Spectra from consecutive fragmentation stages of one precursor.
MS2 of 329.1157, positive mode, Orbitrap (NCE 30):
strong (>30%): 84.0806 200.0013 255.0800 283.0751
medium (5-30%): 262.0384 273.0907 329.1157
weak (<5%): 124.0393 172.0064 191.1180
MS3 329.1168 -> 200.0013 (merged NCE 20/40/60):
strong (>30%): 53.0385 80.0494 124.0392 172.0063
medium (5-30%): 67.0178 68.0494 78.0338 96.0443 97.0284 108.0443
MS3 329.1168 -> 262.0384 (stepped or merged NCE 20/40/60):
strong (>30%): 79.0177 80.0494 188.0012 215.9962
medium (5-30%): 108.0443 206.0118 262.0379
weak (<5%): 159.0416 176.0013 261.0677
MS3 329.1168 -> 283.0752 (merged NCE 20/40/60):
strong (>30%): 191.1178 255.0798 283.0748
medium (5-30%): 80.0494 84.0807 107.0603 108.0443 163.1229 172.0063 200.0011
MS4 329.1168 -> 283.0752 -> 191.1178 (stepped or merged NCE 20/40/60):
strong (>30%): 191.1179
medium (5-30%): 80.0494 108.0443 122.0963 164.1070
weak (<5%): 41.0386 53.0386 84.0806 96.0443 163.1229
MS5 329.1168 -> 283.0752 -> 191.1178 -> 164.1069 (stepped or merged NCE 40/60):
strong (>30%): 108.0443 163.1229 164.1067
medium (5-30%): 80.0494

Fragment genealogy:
C14H21N2O5S+ -(C7H15NO)-> C7H6NO4S+
C14H21N2O5S+ -(C2H6O)-> C12H15N2O4S+
Question: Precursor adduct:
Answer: [M+H]+
Question: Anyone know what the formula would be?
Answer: C14H20N2O5S
Question: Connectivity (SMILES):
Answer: CCOC(=O)Cn1cc(S(=O)(=O)N2CCCCC2)ccc1=O
Question: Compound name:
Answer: ETHYL 2-[2-OXO-5-(PIPERIDINE-1-SULFONYL)-1,2-DIHYDROPYRIDIN-1-YL]ACETATE
